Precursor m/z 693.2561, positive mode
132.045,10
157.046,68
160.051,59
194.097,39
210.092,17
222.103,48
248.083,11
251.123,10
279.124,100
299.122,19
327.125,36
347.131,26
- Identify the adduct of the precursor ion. [2M+H]+
- Deduce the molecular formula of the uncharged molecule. C17H16F2N4O2
- Assign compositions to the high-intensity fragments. 347.131 C17H17F2N4O2+; 327.125 C17H16FN4O2+; 279.124 C16H15N4O+; 160.051 C8H6N3O+; 157.046 C8H7F2O+; 132.045 C8H6NO+
- Rings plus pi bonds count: 11
- Structure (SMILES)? CN(Cc1cccc(OC(F)F)c1)C(=O)c1ccc2c(c1)nnn2C
- State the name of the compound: N-{[3-(difluoromethoxy)phenyl]methyl}-N,1-dimethyl-1H-1,2,3-benzotriazole-5-carboxamide
- MS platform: Bruker timsTOF Pro 2
- Energy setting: 60 eV
- Collision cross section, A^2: 247.0
